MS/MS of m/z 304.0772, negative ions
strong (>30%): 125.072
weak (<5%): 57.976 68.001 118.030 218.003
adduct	[M-H]-
candidate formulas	C9H18F3N3OS2 (+0.5 ppm), C10H18ClF2NO5 (+1.0 ppm), C19H12FNO2 (-2.4 ppm), C14H15N3O3S (+3.5 ppm), C10H15N3O8 (-4.7 ppm); 25 CHNOPSFCl formulas within 5 ppm
formula	C14H15N3O3S
rdbe	9
smiles	CC(C)(C)C(=O)Nc1nnc(-c2ccc3c(c2)OCO3)s1
instrument	Orbitrap ID-X
collision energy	NCE 60%
